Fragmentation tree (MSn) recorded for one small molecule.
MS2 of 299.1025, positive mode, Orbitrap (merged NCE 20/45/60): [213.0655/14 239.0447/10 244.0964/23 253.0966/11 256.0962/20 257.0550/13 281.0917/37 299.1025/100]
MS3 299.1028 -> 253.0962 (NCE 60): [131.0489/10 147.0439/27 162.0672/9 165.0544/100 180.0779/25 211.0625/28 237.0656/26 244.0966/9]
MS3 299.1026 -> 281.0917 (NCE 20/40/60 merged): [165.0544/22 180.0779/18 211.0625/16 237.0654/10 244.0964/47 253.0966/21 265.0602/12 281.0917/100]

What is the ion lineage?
C16H15N2O4+ -(CH2O2)-> C15H13N2O2+
C16H15N2O4+ -(H2O)-> C16H13N2O3+
What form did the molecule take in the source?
[M+H]+
Which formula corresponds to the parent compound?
C16H14N2O4
Give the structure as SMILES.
CC(C)c1ccc2oc3nc(N)c(C(=O)O)cc3c(=O)c2c1
Which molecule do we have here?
amlexanox
